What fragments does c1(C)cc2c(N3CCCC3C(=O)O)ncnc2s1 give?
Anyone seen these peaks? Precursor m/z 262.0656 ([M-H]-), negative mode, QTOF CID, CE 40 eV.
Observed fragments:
<pre>
122.007|26
131.061|2
149.018|46 "C7H5N2S-"
161.018|5 "C8H5N2S-"
163.034|99 "C8H7N2S-"
164.030|20 "C7H6N3S-"
175.020|20
188.028|4 "C9H6N3S-"
190.045|100 "C9H8N3S-"
</pre>
Collision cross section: 161.1
